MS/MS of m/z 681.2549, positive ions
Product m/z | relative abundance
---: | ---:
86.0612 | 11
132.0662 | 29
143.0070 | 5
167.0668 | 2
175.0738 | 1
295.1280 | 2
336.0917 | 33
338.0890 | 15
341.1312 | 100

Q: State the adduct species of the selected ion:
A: [2M+H]+
Q: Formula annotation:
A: C16H18F2N2O4
Q: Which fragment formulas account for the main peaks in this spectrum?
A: 341.1312 C16H19F2N2O4+; 132.0662 C5H10NO3+; 86.0612 C4H8NO+
Q: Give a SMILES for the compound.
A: O=C(O)C1CN(C(=O)NC2CC(c3cc(F)cc(F)c3)C2)CCO1
Q: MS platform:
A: Bruker timsTOF Pro 2
Q: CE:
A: stepped 20/40/60 eV
Q: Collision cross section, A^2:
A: 240.4
